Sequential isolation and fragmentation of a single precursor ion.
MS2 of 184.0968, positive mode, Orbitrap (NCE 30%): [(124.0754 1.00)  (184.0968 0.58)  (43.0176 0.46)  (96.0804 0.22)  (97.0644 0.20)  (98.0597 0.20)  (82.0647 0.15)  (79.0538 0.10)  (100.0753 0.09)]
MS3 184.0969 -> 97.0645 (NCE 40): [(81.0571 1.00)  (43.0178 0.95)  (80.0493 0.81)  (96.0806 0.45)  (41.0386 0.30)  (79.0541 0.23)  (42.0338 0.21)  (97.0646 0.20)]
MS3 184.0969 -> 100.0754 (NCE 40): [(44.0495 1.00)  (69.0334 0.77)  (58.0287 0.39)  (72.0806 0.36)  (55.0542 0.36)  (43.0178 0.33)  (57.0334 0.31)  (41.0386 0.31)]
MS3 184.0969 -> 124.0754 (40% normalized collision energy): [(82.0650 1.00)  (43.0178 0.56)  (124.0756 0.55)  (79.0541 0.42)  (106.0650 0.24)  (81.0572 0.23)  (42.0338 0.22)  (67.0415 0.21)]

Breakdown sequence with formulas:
C9H14NO3+ -(C2H4O2)-> C7H10NO+
Adduct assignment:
[M+H]+
Give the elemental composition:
C9H13NO3
What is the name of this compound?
3-(dimethyl-1,2-oxazol-4-yl)butanoic acid
Proposed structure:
Cc1noc(C)c1C(C)CC(=O)O
